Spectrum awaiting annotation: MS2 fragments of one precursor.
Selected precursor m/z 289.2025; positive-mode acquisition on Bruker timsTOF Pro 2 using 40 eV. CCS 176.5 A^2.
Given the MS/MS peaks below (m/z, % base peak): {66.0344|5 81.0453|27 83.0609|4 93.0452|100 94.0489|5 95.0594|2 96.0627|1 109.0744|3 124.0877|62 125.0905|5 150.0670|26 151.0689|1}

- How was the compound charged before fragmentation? [M+H]+
- Neutral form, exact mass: 288.1950
- Best-matching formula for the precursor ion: C16H25N4O+
- Predicted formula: C16H24N4O
- Functional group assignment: urea
- Translate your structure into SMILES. c1cnc(CN(C)C(=O)NC2CC2C2CCCCC2)cn1
- Name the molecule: 3-(2-cyclohexylcyclopropyl)-1-methyl-1-[(pyrazin-2-yl)methyl]urea
